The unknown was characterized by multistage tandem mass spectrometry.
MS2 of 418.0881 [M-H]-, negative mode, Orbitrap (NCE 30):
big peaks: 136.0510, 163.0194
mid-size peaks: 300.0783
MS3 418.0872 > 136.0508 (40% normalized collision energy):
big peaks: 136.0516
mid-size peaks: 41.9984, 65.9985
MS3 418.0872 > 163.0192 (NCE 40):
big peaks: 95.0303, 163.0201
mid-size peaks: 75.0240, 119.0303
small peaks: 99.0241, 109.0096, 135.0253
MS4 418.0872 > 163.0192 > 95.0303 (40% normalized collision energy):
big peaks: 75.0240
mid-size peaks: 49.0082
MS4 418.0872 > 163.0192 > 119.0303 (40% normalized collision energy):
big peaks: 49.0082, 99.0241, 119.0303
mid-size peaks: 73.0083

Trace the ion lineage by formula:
C19H17FN3O5S- -(C13H11FO4S)-> C6H6N3O-
FORMULA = C19H18FN3O5S
SMILES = Cc1nn(C2CCS(=O)(=O)C2)c(C)c1NC(=O)c1cc(=O)c2ccc(F)cc2o1
